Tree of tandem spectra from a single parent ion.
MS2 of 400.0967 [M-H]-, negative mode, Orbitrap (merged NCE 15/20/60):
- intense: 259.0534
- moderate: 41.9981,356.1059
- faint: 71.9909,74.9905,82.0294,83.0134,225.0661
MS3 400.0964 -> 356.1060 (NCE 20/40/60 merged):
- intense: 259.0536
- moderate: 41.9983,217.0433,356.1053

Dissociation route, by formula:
C19H18N3O5S- -(CO2)-> C18H18N3O3S-
Q: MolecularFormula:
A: C19H19N3O5S
Q: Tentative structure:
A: Cc1onc(-c2ccccc2)c1C(=O)NC1C(=O)N2C1SC(C)(C)C2C(=O)O
Q: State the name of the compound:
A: oxacillin
